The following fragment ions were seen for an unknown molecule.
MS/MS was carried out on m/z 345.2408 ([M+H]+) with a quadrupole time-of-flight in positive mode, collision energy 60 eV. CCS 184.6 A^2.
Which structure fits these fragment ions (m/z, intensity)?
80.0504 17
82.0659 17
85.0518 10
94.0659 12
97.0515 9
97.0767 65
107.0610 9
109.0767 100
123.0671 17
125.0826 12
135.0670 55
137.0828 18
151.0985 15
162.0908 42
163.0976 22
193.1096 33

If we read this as [M+H]+, the neutral should be 345.2408 - 1.0073 = 344.2335 Da.
For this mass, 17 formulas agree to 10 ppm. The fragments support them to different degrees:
C15H29FN6O2 -0.2 ppm, 66%
C16H33N4O2P -1.7 ppm, 66%
C18H28N6O +3.1 ppm, 100%
C15H32N6OS -6.7 ppm, 66%
C17H32N2O5 +7.0 ppm, 84%
Top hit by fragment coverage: C18H28N6O [+3.1 ppm, RDBE 8]
Peak-by-peak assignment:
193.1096 C9H13N4O+, loss of C9H16N2
163.0976 C8H11N4+, loss of C10H18N2O
137.0828 C6H9N4+, loss of C12H20N2O
135.0670 C6H7N4+, loss of C12H22N2O
123.0671 C5H7N4+, loss of C13H22N2O
109.0767 C6H9N2+, loss of C12H20N4O
97.0767 C5H9N2+, loss of C13H20N4O
82.0659 C5H8N+, loss of C13H21N5O
80.0504 C5H6N+, loss of C13H23N5O
Substructures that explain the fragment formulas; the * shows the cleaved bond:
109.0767 *Cn1nc(C)cc1C
97.0767 *n1nc(C)cc1C
Output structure CCn1c(Cn2nc(C)cc2C)nnc1N1CC2(CCC2)OCC1C, formula C18H28N6O.
